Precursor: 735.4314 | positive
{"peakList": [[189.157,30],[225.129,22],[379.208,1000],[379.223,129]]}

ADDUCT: [2M+Na]+
FORMULA: C20H28N4O2
INSTRUMENT: Bruker timsTOF Pro 2
COLLISION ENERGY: 60 eV
CCS: 268.1
